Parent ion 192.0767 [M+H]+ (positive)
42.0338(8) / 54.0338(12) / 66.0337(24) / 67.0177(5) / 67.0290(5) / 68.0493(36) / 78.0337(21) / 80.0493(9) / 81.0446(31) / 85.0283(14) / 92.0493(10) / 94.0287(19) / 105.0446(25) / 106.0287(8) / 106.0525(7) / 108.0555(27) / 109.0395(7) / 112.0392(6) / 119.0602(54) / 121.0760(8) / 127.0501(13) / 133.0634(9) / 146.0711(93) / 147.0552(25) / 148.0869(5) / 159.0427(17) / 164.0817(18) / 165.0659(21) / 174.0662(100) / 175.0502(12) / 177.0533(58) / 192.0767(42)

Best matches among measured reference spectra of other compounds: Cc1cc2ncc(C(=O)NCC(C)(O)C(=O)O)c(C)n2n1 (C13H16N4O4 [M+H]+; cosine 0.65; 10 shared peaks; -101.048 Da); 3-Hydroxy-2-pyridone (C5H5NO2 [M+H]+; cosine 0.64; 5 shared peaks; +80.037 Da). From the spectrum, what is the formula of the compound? C9H9N3O2. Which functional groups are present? carboxylic acid; pyrazole; pyrimidine. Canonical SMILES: Cc1cc2ncc(C(=O)O)c(C)n2n1. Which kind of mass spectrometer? Orbitrap ID-X. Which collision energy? 45% (normalized).
